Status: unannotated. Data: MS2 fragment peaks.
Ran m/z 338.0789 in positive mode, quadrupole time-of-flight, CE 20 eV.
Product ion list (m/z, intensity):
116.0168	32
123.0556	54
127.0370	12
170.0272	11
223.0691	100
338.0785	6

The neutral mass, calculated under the [M+H]+ assumption, is 338.0789 - 1.0073 = 337.0716 Da.
A 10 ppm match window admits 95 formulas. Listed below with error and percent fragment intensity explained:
C12H12ClF4N5 -0.3 ppm, 100%
C10H8F5N7O +1.7 ppm, 100%
C12H14F3N3O3S +2.5 ppm, 100%
Tie-break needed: C12H14F3N3O3S = C12H12ClF4N5 on fragment coverage. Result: C12H14F3N3O3S (+2.5 ppm, RDBE 6).
Which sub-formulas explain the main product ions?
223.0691 C8H10F3N2O2+, loss of C4H5NOS
127.0370 C4H6F3O+, loss of C8H9N3O2S
123.0556 C6H7N2O+, loss of C6H8F3NO2S
116.0168 C4H6NOS+, loss of C8H9F3N2O2
Confirmed: Cc1csc(=O)n1CCc1nc(C(C)OCC(F)(F)F)no1 (C12H14F3N3O3S).
